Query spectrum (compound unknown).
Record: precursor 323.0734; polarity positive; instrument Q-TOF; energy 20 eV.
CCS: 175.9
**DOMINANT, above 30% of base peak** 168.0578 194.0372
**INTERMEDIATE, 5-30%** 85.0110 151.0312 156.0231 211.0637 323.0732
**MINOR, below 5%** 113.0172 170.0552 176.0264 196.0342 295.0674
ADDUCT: [M+H]+
NEUTRAL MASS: 322.0655
PRECURSOR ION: C14H16ClN4OS+
FRAGMENTS: 211.0637 C10H12ClN2O+; 194.0372 C10H9ClNO+; 168.0578 C9H11ClN+; 156.0231 C5H6N3OS+; 151.0312 C9H8Cl+
FORMULA: C14H15ClN4OS
RDBE: 9
GROUPS: urea, benzene ring, aryl chloride
SMILES: CC(NC(=O)N1CCc2cc(Cl)ccc2C1)c1csnn1
NAME: 6-chloro-N-[1-(1,2,3-thiadiazol-4-yl)ethyl]-1,2,3,4-tetrahydroisoquinoline-2-carboxamide
